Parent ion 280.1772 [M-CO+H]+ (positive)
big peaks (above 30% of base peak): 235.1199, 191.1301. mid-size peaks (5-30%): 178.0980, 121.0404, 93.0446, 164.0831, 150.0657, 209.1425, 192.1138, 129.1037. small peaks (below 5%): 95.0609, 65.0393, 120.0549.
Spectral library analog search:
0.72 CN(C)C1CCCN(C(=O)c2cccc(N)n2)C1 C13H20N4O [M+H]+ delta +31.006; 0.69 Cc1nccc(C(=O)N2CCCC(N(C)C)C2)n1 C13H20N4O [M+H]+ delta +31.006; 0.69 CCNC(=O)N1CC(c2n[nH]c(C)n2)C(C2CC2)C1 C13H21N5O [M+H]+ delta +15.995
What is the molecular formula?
C14H21N5O3
From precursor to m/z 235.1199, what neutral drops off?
C2H7N
How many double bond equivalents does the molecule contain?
7
Name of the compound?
N-(2-methoxypyrimidin-4-yl)-4-[(methylcarbamoyl)methyl]piperidine-1-carboxamide
Q: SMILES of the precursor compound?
CNC(=O)CC1CCN(C(=O)Nc2ccnc(OC)n2)CC1
MS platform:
Bruker timsTOF Pro 2
Collision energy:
stepped 20/40/60 eV
CCS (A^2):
163.3
